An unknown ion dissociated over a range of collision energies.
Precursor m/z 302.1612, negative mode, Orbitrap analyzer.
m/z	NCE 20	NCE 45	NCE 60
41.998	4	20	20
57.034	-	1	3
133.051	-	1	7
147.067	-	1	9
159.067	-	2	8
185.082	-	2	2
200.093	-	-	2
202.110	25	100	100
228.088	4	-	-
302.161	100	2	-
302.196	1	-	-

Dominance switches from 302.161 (C15H20N5O2-) to 202.110 (C10H12N5-) across the collision energy range.
Q: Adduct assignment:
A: [M-H]-
Q: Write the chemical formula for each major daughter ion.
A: 202.110 C10H12N5-, 41.998 CNO-
Q: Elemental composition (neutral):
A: C15H21N5O2
Q: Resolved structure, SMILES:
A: CC(C)(C)OC(=O)N1CCN(c2ncnc3cc[nH]c23)CC1
